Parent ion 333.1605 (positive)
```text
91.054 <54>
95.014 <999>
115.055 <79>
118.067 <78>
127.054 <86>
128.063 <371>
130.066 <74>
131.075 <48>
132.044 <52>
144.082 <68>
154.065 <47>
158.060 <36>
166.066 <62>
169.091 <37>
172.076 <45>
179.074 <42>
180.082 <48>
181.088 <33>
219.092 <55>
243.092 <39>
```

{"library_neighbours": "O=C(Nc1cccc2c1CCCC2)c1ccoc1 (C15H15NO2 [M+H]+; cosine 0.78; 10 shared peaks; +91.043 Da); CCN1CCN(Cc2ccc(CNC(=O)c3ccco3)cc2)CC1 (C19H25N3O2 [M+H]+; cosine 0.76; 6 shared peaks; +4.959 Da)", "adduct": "[M+H]+", "candidate_formulas": "C14H25F4O2P (+1.2 ppm), C21H20N2O2 (+2.2 ppm), C11H26FN2O6P (+5.9 ppm), C15H28ClF3S (-6.1 ppm); 52 CHNOPSFCl formulas within 10 ppm", "formula": "C21H20N2O2", "precursor_ion": "C21H21N2O2+", "fragments": "128.063 C10H8+; 127.054 C10H7+; 118.067 C8H8N+; 115.055 C9H7+; 95.014 C5H3O2+", "smiles": "CC1CC(N(C(=O)c2ccco2)c2ccccc2)c2ccccc2N1", "instrument": "Bruker timsTOF Pro 2", "collision_energy": "60 eV", "ccs": "256.9"}
